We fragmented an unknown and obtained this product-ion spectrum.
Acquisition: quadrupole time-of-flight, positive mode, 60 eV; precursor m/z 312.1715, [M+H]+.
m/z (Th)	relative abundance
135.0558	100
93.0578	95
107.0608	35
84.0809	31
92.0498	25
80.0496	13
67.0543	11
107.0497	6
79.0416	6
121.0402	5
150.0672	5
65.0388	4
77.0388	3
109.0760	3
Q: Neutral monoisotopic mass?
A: 311.1634
Q: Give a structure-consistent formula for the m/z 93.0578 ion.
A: C6H7N+
Q: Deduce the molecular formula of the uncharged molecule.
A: C18H21N3O2
Q: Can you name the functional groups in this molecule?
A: urea, benzene ring, pyridine
Q: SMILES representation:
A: C1CC(NC(=O)NCc2cccnc2)C(Oc2ccccc2)C1
